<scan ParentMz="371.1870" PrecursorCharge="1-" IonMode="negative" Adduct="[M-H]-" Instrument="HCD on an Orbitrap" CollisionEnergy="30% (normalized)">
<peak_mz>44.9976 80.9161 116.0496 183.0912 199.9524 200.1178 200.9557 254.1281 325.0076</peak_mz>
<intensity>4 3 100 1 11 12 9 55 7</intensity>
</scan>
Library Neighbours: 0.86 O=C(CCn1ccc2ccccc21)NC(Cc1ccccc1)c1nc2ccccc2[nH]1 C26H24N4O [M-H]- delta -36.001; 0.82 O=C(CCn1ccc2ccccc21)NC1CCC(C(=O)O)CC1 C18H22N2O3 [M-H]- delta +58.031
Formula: C23H24N4O
Rdbe: 14
Name: 1-[2-(1H-benzimidazol-2-yl)piperidin-1-yl]-3-(1H-indol-1-yl)propan-1-one
Smiles: O=C(CCn1ccc2ccccc21)N1CCCCC1c1nc2ccccc2[nH]1
